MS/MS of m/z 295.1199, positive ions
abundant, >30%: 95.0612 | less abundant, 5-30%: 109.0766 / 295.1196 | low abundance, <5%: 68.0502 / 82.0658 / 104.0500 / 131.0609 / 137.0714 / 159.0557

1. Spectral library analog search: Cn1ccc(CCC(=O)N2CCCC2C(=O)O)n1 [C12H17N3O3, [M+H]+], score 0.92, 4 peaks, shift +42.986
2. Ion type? [M+H]+
3. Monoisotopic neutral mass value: 294.1117
4. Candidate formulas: C16H14N4O2 (+3.2 ppm), C7H17F3N4O5 (-8.4 ppm), C9H11FN10O (+8.5 ppm); 33 CHNOPSFCl formulas within 10 ppm
5. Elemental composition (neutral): C16H14N4O2
6. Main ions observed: 109.0766 C6H9N2+; 95.0612 C5H7N2+
7. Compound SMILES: Cn1cc(CCc2nc(-c3cc4ccccc4o3)no2)cn1
8. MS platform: Bruker timsTOF Pro 2
9. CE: stepped 20/40/60 eV
10. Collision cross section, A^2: 175.9
